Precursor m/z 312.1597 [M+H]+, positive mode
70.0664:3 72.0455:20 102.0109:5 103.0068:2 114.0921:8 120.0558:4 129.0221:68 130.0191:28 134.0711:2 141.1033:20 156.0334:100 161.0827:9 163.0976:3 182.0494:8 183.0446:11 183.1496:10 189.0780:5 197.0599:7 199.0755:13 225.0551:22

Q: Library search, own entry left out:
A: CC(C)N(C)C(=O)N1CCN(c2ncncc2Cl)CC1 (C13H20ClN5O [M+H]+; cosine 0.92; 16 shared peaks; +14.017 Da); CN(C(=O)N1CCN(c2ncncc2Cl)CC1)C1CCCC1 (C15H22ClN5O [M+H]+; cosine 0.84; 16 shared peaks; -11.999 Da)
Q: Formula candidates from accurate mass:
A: C12H21N7OS (-1.3 ppm), C14H22ClN5O (+3.6 ppm), C14H30ClNS2 (+5.2 ppm), C9H19F6N5 (-6.6 ppm); 29 CHNOPSFCl formulas within 10 ppm
Q: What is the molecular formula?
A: C14H22ClN5O
Q: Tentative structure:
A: n1cncc(Cl)c1N1CCN(C(=O)N(CC)C(C)C)CC1
Q: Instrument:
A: Bruker timsTOF Pro 2
Q: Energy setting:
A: 40 eV
